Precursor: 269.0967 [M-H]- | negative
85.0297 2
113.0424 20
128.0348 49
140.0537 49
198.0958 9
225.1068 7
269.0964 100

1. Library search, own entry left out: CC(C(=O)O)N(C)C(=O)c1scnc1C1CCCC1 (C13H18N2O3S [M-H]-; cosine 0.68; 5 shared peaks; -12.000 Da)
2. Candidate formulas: C12H18N2O3S (+0.6 ppm), C9H16F2N2O5 (+4.6 ppm), C12H21ClF2S (+7.1 ppm), C12H18F4S (-9.5 ppm); 29 CHNOPSFCl formulas within 10 ppm
3. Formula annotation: C12H18N2O3S
4. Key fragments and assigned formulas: 225.1068 C11H17N2OS-, 140.0537 C7H10NS-, 128.0348 C5H6NO3-
5. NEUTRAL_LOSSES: CO2 (carbon dioxide) to 225.1068
6. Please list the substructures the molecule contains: carboxylic acid; amide; thiazole
7. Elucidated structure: CC(C)(C)c1ncsc1C(=O)NC(CC)C(=O)O
8. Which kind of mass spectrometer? Bruker timsTOF Pro 2
9. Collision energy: 20 eV
10. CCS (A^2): 233.3
